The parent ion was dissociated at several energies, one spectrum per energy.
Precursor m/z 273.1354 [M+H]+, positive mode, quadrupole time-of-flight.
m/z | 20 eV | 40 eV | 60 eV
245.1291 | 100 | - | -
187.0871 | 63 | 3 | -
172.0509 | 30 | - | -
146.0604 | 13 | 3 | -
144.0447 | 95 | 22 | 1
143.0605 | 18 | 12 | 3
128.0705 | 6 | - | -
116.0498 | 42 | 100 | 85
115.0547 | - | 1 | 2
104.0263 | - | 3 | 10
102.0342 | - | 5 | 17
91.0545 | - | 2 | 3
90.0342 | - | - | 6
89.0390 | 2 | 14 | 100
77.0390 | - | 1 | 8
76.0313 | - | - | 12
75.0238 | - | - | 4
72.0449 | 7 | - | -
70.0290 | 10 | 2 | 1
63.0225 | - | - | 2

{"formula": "C14H16N4O2", "smiles": "CC1COCCN1C(=O)c1ccccc1-n1ccnn1"}
